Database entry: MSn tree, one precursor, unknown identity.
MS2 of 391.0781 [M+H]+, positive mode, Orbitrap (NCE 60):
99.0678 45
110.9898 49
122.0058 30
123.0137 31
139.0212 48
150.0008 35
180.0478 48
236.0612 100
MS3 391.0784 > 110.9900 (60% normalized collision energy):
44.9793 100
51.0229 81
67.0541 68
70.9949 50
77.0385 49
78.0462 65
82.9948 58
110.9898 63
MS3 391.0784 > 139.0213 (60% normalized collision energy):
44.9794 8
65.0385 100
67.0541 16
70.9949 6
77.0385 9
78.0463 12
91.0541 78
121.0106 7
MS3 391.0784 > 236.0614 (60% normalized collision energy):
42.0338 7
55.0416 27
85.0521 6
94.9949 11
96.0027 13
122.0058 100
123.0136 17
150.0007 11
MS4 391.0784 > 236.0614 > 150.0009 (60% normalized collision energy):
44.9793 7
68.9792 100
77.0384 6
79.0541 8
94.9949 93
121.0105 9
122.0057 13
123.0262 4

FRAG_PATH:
C18H19N2O4S2+ -(C13H16N2O3S)-> C5H3OS+
C18H19N2O4S2+ -(C11H12N2O3S)-> C7H7OS+
C18H19N2O4S2+ -(C7H7O2S)-> C11H12N2O2S+ -(C4H8NO)-> C7H4NOS+
Elemental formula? C18H18N2O4S2. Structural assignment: Cc1ccc(S(=O)(=O)c2nc(-c3cccs3)oc2N2CCOCC2)cc1.
